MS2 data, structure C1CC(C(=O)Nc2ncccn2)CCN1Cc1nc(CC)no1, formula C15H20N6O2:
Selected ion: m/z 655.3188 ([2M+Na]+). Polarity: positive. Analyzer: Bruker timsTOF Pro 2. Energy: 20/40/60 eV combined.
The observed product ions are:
abundant (>30%): 219.1239 [C11H15N4O+] 339.1548 [C15H20N6NaO2+] | less abundant (5-30%): 241.1069 [C11H14N4NaO+] | low abundance (<5%): 112.0755 [C6H10NO+] 124.0781 196.1456 [C10H18N3O+]
